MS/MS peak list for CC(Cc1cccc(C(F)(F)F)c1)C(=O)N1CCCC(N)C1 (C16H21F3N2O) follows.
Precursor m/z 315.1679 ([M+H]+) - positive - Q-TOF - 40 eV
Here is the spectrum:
159.0420 100 C8H6F3+
84.0811 97 C5H10N+
187.0733 8 C10H10F3+
167.0673 3
Collision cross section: 163.4
